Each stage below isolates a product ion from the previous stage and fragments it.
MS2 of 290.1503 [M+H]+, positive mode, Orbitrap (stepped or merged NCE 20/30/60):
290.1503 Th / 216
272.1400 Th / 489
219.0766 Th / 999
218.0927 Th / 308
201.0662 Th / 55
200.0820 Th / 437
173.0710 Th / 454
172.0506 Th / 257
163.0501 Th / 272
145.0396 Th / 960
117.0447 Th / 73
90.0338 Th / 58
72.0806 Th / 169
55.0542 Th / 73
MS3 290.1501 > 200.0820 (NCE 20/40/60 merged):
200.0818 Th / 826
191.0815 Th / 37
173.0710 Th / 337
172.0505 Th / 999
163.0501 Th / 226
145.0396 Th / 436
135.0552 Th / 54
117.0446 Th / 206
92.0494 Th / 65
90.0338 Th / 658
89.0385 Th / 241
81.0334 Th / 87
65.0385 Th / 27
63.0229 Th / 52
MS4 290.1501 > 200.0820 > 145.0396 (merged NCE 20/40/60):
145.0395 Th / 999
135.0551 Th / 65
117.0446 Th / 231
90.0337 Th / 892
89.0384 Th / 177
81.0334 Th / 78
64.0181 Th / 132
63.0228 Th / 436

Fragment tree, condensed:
C15H20N3O3+ -(C4H10O2)-> C11H10N3O+ -(C3H5N)-> C8H5N2O+
1. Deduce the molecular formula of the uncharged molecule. C15H19N3O3
2. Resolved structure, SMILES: CCn1nc(C(=O)NC(C)(C)CO)c(=O)c2ccccc21
